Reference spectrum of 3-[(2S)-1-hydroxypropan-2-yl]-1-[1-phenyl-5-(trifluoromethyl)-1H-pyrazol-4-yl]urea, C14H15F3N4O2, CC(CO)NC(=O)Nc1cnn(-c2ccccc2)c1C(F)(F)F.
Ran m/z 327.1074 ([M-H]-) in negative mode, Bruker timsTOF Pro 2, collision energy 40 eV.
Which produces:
strong (>30%): 159.0363
medium (5-30%): 68.9955 100.0406 102.0349 129.0460 159.0406 179.0415
